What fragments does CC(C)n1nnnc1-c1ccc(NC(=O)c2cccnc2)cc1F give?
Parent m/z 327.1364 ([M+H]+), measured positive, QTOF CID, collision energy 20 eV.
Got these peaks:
242.0724   59, 257.0839   1000, 285.0900   373, 327.1370   115
Collision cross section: 181.1
